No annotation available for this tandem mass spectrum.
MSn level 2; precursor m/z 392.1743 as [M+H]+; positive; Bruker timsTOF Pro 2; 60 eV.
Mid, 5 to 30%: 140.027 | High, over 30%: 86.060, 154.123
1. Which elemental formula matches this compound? C20H26ClN3O3
2. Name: N-[1-(4-chlorophenyl)-2-oxopyrrolidin-3-yl]-4-cyclopentylmorpholine-3-carboxamide
3. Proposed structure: O=C(NC1CCN(c2ccc(Cl)cc2)C1=O)C1COCCN1C1CCCC1
